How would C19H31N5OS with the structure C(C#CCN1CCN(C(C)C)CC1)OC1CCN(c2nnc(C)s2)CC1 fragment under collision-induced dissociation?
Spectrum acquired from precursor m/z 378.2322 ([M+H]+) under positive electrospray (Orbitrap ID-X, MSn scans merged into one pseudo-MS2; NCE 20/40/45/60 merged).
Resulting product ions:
[57.9745:72], [70.0650:61] = C4H8N+, [72.0805:48] = C4H10N+, [86.0962:40] = C5H12N+, [98.0962:52] = C6H12N+, [99.0010:107] = C3H3N2S+, [99.0915:54] = C5H11N2+, [113.1071:47] = C6H13N2+, [127.1228:51] = C7H15N2+, [128.0275:245] = C4H6N3S+, [141.1384:167] = C8H17N2+, [154.0431:48] = C6H8N3S+, [182.0746:190] = C8H12N3S+, [278.1290:63], [336.1849:93] = C16H26N5OS+, [378.2316:999] = C19H32N5OS+
